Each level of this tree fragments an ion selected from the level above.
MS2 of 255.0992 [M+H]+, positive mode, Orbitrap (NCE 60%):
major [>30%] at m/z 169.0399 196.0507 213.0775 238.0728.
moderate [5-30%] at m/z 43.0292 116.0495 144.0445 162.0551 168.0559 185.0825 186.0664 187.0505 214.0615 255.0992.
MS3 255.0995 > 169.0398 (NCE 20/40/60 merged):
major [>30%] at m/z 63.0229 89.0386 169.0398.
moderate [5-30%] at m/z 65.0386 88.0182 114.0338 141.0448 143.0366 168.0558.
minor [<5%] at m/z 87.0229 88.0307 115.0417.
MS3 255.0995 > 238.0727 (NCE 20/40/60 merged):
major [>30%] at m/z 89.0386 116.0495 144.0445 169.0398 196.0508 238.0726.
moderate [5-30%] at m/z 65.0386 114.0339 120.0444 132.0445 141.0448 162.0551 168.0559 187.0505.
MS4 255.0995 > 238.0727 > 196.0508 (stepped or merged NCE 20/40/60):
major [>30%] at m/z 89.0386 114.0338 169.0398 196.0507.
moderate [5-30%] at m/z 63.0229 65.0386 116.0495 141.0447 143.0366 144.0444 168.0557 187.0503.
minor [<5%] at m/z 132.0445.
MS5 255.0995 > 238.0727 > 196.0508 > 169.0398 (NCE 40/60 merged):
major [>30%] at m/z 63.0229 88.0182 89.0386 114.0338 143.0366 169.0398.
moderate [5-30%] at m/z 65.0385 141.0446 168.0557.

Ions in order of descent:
C12H11N6O+ -(H3N)-> C12H8N5O+ -(CH2N2)-> C11H6N3O+ -(CHN)-> C10H5N2O+
{"formula": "C12H10N6O", "class": "Pteridines and derivatives", "smiles": "n1c(N)nc2ncc(-c3cccc(O)c3)nc2c1N"}
